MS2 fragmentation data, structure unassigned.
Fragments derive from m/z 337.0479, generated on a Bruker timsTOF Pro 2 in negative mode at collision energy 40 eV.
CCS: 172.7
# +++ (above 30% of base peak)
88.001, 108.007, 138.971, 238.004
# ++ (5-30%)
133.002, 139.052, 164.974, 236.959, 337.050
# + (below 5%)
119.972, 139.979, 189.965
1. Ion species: [M-H]-
2. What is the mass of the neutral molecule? 338.0548
3. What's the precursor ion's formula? C12H12F3N2O4S-
4. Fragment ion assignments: 238.004 C7H5F3N2O2S-, 189.965 C5F2N2O2S-, 164.974 C4F3N2S-
5. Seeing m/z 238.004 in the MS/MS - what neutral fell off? C5H7O2
6. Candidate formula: C12H13F3N2O4S
7. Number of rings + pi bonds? 6
8. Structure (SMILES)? CCOC(=O)c1nc(NC(=O)C2CCCO2)sc1C(F)(F)F
